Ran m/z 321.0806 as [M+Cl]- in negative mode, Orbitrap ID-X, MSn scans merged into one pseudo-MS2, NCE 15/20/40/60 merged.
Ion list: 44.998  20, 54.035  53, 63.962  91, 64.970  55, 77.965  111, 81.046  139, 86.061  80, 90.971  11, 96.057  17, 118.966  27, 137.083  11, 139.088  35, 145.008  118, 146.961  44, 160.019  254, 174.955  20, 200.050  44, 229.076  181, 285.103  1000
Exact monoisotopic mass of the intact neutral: 286.1100. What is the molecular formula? C11H18N4O3S. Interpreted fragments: 86.061 C4H8NO-, 81.046 C4H5N2-, 77.965 NO2S-, 64.970 HO2S-, 63.962 O2S-, 54.035 C3H4N-. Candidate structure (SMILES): CCC(=O)N1CCC(NS(=O)(=O)c2ccnn2C)C1.
